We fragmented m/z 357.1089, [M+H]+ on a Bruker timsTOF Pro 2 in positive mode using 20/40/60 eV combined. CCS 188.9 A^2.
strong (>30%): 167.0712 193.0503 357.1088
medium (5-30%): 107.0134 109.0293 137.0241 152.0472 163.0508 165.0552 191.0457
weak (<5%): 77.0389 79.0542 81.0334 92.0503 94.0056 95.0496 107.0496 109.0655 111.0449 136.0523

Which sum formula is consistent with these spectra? C18H16N2O6. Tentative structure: O=c1oc2cc(NC(=O)c3cc(OC)c4c(c3)OCCO4)ccc2n1C.
